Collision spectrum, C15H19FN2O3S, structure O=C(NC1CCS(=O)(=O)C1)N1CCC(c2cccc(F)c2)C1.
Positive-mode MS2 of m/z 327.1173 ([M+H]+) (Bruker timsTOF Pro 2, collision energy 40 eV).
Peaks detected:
strong: 149.077 [C10H10F+]	109.046 [C7H6F+]. medium: 129.071	147.061 [C10H8F+]	134.053 [C9H7F+]. weak: 164.087 [C10H11FN+]	192.083 [C11H11FNO+].
Ion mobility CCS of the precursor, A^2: 179.1
